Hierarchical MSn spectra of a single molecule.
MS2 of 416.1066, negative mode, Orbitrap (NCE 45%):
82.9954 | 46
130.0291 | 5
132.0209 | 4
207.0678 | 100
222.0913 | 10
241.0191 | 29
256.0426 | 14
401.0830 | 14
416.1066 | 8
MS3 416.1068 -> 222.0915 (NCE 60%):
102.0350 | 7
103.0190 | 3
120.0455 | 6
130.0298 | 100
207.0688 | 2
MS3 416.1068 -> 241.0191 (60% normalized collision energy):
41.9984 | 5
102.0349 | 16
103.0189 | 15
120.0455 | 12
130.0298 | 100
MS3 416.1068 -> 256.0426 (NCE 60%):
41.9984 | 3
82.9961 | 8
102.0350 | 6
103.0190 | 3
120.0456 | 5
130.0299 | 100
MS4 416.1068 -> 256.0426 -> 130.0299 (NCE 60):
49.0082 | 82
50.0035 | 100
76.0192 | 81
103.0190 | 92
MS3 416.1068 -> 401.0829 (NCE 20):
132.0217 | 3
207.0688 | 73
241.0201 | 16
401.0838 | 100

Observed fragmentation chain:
C23H18N3O3S- -(CH3)-> C22H15N3O3S-
Which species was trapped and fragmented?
[M-H]-
What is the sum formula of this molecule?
C23H19N3O3S
What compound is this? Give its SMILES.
COc1ccc(-c2c(NC(=O)c3cccs3)n(-c3ccccc3)nc(C)c2=O)cc1
